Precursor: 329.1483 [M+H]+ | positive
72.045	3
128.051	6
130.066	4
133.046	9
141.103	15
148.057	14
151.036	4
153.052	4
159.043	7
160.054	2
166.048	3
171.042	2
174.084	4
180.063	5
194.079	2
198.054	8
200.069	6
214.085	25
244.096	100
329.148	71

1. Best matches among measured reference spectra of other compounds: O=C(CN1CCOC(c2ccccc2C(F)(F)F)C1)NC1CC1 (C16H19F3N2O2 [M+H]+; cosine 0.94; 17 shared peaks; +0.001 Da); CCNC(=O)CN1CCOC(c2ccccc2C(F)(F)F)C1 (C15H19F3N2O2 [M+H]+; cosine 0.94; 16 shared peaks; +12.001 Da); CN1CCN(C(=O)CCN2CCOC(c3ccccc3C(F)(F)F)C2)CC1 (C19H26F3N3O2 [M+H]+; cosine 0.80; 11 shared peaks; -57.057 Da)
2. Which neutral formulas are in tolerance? C16H19F3N2O2 (+3.5 ppm), C18H26ClFS (-5.3 ppm), C11H26ClN4O3P (-6.3 ppm), C17H25ClO4 (-9.5 ppm); 49 CHNOPSFCl formulas within 10 ppm
3. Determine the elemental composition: C16H19F3N2O2
4. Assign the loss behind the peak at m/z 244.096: C4H7NO
5. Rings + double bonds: 7
6. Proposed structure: C=CCNC(=O)CN1CCOC(c2ccccc2C(F)(F)F)C1
7. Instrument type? Bruker timsTOF Pro 2
8. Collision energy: 20/40/60 eV combined
9. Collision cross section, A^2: 174.4
